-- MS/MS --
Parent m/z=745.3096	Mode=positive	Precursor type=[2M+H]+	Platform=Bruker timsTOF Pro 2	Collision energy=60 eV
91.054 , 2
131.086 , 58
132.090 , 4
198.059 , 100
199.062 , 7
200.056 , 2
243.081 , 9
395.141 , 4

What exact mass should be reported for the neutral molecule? 372.1508
Empirical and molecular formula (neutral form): C20H24N2O3S
Equivalents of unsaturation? 10
SMILES: Cc1ccc(S(C)(=O)=O)cc1NCC(=O)NC1CCCc2ccccc21
Structure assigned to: 2-[(5-methanesulfonyl-2-methylphenyl)amino]-N-(1,2,3,4-tetrahydronaphthalen-1-yl)acetamide
